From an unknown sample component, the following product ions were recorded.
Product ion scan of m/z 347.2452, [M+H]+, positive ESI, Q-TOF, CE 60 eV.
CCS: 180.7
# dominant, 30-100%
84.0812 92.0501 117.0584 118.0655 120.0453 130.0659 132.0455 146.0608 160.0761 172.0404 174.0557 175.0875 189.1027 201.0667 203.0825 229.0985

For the [M+H]+ case the neutral comes to 347.2452 - 1.0073 = 346.2379 Da.
Accurate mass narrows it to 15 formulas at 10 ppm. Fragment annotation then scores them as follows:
C12H30N10S +1.0 ppm, 45%
C19H30N4O2 +3.0 ppm, 80%
C14H31ClN8 +5.5 ppm, 51%
C14H28F2N8 -7.4 ppm, 43%
Fragment-based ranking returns C19H30N4O2; error = +3.0 ppm, RDBE = 7.
Main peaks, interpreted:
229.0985 C13H13N2O2+, loss of C6H18N2
120.0453 C7H6NO+, loss of C12H25N3O
118.0655 C8H8N+, loss of C11H23N3O2
92.0501 C6H6N+, loss of C13H25N3O2
84.0812 C5H10N+, loss of C14H21N3O2; tetrahydropyridinium (piperidine type)
Bond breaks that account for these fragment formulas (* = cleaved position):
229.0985 *C(=O)c1cccc(NC2CCN(C(*)=O)CC2)c1
120.0453 *Nc1cccc(C(*)=O)c1
92.0501 *Nc1cccc(*)c1
84.0812 *C1CCN(*)CC1
Conclusion: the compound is CCNC(=O)N1CCC(Nc2cccc(C(=O)N(CC)CC)c2)CC1, formula C19H30N4O2.
